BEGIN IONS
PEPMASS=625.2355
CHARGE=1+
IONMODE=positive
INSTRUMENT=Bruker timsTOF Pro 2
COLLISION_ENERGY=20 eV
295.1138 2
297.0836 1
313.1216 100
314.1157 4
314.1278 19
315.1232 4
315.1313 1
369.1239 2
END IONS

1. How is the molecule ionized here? [2M+H]+
2. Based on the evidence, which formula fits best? C14H20N2O4S
3. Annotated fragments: 313.1216 C14H21N2O4S+
